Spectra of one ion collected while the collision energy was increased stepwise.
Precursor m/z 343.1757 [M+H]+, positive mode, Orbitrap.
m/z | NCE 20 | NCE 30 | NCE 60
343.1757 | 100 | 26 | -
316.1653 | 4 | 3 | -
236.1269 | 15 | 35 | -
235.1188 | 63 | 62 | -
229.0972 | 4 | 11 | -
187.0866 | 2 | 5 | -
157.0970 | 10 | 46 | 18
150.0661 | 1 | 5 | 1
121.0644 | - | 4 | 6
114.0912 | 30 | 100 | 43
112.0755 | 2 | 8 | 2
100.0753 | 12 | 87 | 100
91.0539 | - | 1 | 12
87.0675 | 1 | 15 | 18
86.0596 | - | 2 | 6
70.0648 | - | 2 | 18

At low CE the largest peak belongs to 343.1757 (C18H23N4O3+); by high CE, 100.0753 (C5H10NO+) is largest.
Fragments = 235.1188 C11H15N4O2+; 229.0972 C13H13N2O2+; 114.0912 C6H12NO+; 100.0753 C5H10NO+; 91.0539 C7H7+; 70.0648 C4H8N+
Formula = C18H22N4O3
Smiles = Cc1ccccc1OCc1nc(C#N)c(NCCN2CCOCC2)o1
